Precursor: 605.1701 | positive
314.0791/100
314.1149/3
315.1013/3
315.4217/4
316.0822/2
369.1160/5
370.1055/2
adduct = [2M+Na]+
formula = C15H14FNO4
precursor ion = C30H28F2N2NaO8+
instrument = Bruker timsTOF Pro 2
collision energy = 40 eV
ccs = 222.1
